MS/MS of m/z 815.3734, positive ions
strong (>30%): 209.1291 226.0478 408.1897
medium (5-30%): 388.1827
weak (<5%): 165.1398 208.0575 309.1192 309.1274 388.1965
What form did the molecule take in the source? [2M+H]+. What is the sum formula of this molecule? C21H24F3N3O2. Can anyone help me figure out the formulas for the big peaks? 408.1897 C21H25F3N3O2+; 388.1827 C21H24F2N3O2+; 226.0478 C11H7F3NO+. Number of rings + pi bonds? 10. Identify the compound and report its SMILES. Cn1c(C(=O)N2CCCC(N3CCCCC3=O)C2)cc2cc(C(F)(F)F)ccc21. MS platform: Bruker timsTOF Pro 2. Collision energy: 60 eV. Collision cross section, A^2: 270.1.
